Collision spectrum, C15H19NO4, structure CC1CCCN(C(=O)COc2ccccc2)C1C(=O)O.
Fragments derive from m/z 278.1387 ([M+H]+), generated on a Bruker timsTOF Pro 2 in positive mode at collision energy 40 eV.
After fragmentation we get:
77.040	100	C6H5+
79.055	34	C6H7+
96.082	11	C6H10N+
98.097	46	C6H12N+
107.050	82	C7H7O+
110.097	12	C7H12N+
128.108	23	C7H14NO+
204.139	11	C13H18NO+
